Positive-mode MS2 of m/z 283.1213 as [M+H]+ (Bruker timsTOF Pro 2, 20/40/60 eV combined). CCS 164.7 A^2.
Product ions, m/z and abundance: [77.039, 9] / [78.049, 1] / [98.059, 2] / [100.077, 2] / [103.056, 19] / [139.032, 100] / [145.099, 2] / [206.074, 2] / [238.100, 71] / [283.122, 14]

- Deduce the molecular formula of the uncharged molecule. C14H19ClN2O2
- Annotate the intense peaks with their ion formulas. 238.100 C13H17ClNO+, 139.032 C8H8Cl+, 103.056 C8H7+, 77.039 C6H5+
- Which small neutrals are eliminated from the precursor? CH3NO (formamide (or NH3 + CO)) to 238.100
- Structure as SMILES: COC1CC(C(N)=O)N(Cc2ccc(C)c(Cl)c2)C1
